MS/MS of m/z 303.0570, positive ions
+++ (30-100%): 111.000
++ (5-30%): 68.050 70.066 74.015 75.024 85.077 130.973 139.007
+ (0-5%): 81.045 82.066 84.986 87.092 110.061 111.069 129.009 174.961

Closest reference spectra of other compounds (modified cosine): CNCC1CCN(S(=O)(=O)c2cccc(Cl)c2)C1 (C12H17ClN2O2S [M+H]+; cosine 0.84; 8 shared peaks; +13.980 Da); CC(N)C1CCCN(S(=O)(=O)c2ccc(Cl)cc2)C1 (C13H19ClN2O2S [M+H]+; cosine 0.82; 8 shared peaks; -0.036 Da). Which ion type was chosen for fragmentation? [M+H]+. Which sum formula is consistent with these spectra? C12H15ClN2O3S. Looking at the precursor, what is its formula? C12H16ClN2O3S+. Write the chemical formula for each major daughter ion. 111.000 C6H4Cl+, 85.077 C4H9N2+, 75.024 C6H3+, 70.066 C4H8N+, 68.050 C4H6N+. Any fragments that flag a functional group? 70.066 = pyrrolinium (proline/pyrrolidine immonium). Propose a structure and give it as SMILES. NC1CCN(C(=O)CS(=O)(=O)c2ccc(Cl)cc2)C1. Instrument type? Bruker timsTOF Pro 2. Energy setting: 60 eV. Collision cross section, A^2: 168.1.
